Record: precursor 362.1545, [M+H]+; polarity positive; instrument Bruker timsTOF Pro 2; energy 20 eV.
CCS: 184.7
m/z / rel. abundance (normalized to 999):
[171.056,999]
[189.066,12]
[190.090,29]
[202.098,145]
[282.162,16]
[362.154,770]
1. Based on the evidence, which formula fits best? C18H23N3O3S
2. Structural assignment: C1CCC(S(C)(=O)=O)C(N(C)C(=O)c2ccn(-c3ccccc3)n2)C1
